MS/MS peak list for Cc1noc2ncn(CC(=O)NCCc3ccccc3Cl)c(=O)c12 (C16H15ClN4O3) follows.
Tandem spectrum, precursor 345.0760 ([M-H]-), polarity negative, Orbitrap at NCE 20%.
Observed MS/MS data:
41.9983 (4), 123.0202 (9), 149.0233 (24), 150.0311 (17), 164.0468 (58), 180.0419 (3), 181.0133 (9), 182.0574 (2), 207.0527 (39), 345.0766 (100)
